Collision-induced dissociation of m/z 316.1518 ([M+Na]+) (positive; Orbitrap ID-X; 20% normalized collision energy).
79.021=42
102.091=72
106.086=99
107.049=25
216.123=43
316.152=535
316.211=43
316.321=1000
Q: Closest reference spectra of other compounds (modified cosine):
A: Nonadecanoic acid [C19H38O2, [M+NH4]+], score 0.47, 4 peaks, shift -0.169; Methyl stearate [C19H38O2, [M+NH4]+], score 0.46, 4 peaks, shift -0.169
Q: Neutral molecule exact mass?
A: 293.1627
Q: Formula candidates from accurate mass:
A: C16H23NO4 (-0.4 ppm), C13H24FNO5 (-4.3 ppm), C9H20FN7O3 (+4.8 ppm); 9 CHNOPSFCl formulas within 5 ppm
Q: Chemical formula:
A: C16H23NO4
Q: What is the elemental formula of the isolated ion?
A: C16H23NNaO4+
Q: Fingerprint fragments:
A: 107.049 = hydroxybenzyl
Q: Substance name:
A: Defensamide
Q: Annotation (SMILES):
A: CCCCCC(=O)NC(Cc1ccc(O)cc1)C(=O)OC
